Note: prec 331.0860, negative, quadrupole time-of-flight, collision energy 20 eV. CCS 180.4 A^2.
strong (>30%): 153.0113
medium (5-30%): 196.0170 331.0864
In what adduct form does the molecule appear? [M-H]-. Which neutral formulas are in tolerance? C17H17ClN2O3 (+1.5 ppm), C9H21ClN4O5S (+3.5 ppm), C17H20Cl2F2 (+6.8 ppm), C13H23Cl2FO4 (-7.4 ppm), C16H14F2N4S (+7.7 ppm); 81 CHNOPSFCl formulas within 10 ppm. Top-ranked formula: C17H17ClN2O3. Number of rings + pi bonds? 10. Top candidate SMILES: COc1cc(CCNC(=O)C2COc3ccc(Cl)cc32)ccn1.
